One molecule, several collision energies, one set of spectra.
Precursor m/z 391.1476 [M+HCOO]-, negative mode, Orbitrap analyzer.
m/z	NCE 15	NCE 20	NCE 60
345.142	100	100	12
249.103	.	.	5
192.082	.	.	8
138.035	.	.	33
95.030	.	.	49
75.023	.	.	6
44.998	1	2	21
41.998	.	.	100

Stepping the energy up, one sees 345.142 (C19H19F2N2O2-) lose its lead to 41.998 (CNO-).
Which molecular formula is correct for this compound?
C19H20F2N2O2
Structure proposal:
CC(C)(CNC(=O)c1cccc(F)c1)CNC(=O)c1cccc(F)c1
What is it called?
3-fluoro-N-{3-[(3-fluorobenzoyl)amino]-2,2-dimethylpropyl}benzamide
